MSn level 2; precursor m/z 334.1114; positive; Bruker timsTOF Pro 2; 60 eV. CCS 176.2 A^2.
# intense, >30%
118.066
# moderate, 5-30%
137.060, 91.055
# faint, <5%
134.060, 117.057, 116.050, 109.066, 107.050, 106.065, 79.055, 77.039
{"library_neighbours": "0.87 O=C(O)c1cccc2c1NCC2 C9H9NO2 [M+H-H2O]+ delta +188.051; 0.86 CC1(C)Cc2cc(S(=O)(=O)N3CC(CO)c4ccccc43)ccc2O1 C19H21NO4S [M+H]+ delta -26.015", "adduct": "[M+H]+", "formula": "C17H19NO4S", "diagnostic_ions": "91.055 = benzyl/tropylium, 77.039 = phenyl", "name": "1-(2,5-dimethoxy-4-methylbenzenesulfonyl)-2,3-dihydro-1H-indole", "smiles": "COc1cc(S(=O)(=O)N2CCc3ccccc32)c(OC)cc1C"}
